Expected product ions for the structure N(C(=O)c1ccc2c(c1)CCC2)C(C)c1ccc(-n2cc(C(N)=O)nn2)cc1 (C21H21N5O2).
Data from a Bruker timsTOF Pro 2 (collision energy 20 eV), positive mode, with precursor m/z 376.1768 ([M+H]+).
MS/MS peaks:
- Medium, 5-30%: 144.081 [C10H10N+], 146.061 [C9H8NO+], 170.061 [C11H8NO+], 376.177 [C21H22N5O2+]
- Large, >30%: 120.081 [C8H10N+], 162.092 [C10H12NO+], 187.087, 215.093 [C11H11N4O+]
Ion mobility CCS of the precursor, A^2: 206.8
